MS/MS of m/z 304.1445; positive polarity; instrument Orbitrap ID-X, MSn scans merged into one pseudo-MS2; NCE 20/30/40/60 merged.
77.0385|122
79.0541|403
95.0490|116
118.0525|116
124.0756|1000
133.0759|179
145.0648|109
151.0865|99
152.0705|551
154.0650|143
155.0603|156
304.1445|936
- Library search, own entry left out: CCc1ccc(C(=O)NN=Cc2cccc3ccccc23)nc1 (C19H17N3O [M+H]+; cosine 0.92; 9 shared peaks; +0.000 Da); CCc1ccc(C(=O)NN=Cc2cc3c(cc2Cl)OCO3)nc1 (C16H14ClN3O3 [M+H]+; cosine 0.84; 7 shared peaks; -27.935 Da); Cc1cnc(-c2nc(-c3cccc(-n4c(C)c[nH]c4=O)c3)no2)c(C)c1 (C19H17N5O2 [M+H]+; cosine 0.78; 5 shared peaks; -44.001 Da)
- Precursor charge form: [M+H]+
- Which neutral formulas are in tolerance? C19H17N3O (+0.2 ppm), C13H22ClF4N (-1.5 ppm), C14H17F4N3 (+4.5 ppm); 14 CHNOPSFCl formulas within 5 ppm
- Best-fit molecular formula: C19H17N3O
- Determine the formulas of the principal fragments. 154.0650 C11H8N+; 151.0865 C8H11N2O+; 133.0759 C8H9N2+; 118.0525 C7H6N2+; 77.0385 C6H5+
- Do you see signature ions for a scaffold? 77.0385 = phenyl
- Ring/double-bond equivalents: 13
- SMILES: c1cc2ccccc2cc1C=NNC(=O)c1ccc(CC)cn1
